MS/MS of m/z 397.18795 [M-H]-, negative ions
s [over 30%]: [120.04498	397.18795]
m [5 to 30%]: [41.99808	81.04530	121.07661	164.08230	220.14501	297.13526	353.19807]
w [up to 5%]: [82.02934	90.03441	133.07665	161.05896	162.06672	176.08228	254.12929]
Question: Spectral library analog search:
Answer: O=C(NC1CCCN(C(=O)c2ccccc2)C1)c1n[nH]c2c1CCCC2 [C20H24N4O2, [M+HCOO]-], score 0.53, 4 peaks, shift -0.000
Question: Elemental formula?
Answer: C21H26N4O4
Question: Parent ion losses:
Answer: CO2 (carbon dioxide) to 353.19807
Question: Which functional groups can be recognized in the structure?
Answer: carboxylic acid; amide; lactam; benzene ring; pyrazole
Question: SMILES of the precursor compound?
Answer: Cn1cc(C2C(CNC(=O)c3cccc(C(=O)O)c3)CC(=O)N2C(C)(C)C)cn1
Question: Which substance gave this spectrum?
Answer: rac-3-({[(2R,3S)-1-tert-butyl-2-(1-methyl-1H-pyrazol-4-yl)-5-oxopyrrolidin-3-yl]methyl}carbamoyl)benzoic acid
Question: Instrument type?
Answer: Orbitrap ID-X
Question: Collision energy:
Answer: stepped or merged NCE 20/45/60
